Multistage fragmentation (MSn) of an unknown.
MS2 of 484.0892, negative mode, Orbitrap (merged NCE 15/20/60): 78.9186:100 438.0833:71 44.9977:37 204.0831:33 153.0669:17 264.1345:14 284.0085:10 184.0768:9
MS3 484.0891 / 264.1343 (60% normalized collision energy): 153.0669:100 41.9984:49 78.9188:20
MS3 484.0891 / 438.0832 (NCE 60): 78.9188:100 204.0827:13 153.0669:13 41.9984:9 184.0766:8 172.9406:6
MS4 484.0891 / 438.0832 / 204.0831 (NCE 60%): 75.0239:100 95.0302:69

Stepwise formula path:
C20H24BrFN3O5-, minus C7H6BrFO2 gives C13H18N3O3-
C20H24BrFN3O5-, minus CH2O2 gives C19H22BrFN3O3-, minus C7H11BrN2O2 gives C12H11FNO-
ADDUCT: [M+HCOO]-
FORMULA: C19H23BrFN3O3
SMILES: CC1CCNC(=O)C1NC(=O)C1CCCCN1C(=O)c1ccc(Br)c(F)c1
